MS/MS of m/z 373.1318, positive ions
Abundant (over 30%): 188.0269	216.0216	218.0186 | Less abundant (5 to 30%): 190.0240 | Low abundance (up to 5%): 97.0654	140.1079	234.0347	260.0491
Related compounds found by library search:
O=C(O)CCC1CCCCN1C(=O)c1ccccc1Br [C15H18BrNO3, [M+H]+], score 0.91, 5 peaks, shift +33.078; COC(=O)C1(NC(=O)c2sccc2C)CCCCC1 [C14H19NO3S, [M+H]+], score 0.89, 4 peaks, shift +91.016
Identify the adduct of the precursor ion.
[M+H]+
Formulas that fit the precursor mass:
C12H21N8O2PS (-0.2 ppm), C20H21ClN2O3 (+1.2 ppm), C15H22Cl2N6O (+3.5 ppm), C10H21FN6O6S (+4.8 ppm), C11H26ClN6O2PS (-5.1 ppm); 113 CHNOPSFCl formulas within 10 ppm
Composition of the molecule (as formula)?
C20H21ClN2O3
Deduce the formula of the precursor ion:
C20H22ClN2O3+
Which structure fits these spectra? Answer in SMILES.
O=C(c1cc(-c2ccccn2)ccc1Cl)N1CCOC2(CCOCC2)C1
Instrument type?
Bruker timsTOF Pro 2
Energy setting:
40 eV
CCS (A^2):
195.4
